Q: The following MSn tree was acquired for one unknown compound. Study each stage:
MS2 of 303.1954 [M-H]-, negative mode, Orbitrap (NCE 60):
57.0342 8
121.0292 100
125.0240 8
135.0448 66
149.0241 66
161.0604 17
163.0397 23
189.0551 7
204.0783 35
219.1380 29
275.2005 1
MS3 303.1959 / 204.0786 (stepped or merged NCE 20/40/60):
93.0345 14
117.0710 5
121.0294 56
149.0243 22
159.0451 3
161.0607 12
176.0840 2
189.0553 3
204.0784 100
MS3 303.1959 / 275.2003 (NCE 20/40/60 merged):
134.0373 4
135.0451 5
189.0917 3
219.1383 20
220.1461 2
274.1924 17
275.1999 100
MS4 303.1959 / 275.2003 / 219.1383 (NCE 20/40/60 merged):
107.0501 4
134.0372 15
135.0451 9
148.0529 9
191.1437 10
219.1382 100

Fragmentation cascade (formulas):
C19H27O3-, minus C7H15 gives C12H12O3-
C19H27O3-, minus CO gives C18H27O2-, minus C4H8 gives C14H19O2-
What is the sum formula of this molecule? C19H28O3. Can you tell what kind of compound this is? Lipids and lipid-like molecules > Prenol lipids > Quinone and hydroquinone lipids. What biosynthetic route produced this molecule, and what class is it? Polyketides > Aromatic polyketides. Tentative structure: CCCCCCCc1c(O)cc(CC=C(C)C)c(O)c1C=O. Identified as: Flavoglaucin. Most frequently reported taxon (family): Trichocomaceae.
